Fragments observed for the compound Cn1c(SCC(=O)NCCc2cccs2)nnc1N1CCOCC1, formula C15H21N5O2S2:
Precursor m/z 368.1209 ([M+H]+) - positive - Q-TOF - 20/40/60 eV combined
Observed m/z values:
70.0288 8
86.0600 4
97.0105 5
111.0265 23
112.0754 4
114.0552 50
127.0870 25
143.0389 3
143.0512 3
168.0773 100
169.1087 5
199.0654 7
201.0806 3
241.0760 96
243.0727 6
368.1213 96
